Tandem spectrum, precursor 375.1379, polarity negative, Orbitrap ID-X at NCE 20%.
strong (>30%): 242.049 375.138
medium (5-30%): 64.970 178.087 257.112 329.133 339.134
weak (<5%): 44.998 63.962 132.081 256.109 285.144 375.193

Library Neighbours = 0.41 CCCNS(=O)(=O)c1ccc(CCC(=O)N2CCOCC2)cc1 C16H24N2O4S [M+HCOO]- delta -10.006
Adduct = [M-H]-
Candidate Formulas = C19H24N2O4S (-1.3 ppm), C19H30ClFS2 (-2.6 ppm), C20H25O5P (+3.2 ppm); 57 CHNOPSFCl formulas within 5 ppm
Formula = C19H24N2O4S
Groups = amide; sulfone; benzene ring
Smiles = N(CC(=O)N1CCCc2ccccc21)C(=O)C1CC12CCS(=O)(=O)CC2
